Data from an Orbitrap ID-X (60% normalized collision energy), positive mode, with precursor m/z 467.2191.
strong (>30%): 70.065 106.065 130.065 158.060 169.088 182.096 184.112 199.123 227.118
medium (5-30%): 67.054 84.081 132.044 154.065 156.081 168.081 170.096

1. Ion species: [M+H]+
2. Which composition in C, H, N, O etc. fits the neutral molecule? C27H26N6O2
3. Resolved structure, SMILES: c1(=O)n(Cc2cccc(NC(=O)N3CCCC(c4cc5ccccc5[nH]4)C3)c2)nc2ccccn12
